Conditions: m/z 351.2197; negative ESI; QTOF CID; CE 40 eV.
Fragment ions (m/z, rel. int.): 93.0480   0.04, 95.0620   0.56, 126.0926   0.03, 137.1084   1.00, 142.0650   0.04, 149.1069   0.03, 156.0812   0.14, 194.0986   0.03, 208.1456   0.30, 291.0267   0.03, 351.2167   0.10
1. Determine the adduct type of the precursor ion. [M-H]-
2. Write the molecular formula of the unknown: C21H28N4O
3. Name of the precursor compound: 3-(7-methyl-1H-indol-3-yl)-N-[3-methyl-2-(1-methyl-1H-pyrazol-5-yl)butyl]propanamide
4. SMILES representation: Cc1cccc2c(CCC(=O)NCC(c3ccnn3C)C(C)C)c[nH]c12
